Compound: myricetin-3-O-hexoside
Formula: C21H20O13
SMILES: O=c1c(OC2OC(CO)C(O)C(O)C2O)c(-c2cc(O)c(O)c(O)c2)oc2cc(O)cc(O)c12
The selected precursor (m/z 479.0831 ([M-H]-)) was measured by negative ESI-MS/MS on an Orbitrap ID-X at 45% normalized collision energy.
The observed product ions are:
**S [> 30 %]** 316.0208 [C15H8O8-]
**M [5–30 %]** 178.9987 / 270.0160 [C14H6O6-] / 271.0238 [C14H7O6-] / 287.0187 [C14H7O7-] / 317.0288 [C15H9O8-]
**W [≤ 5 %]** 151.0038 [C7H3O4-] / 288.0263 [C14H8O7-]
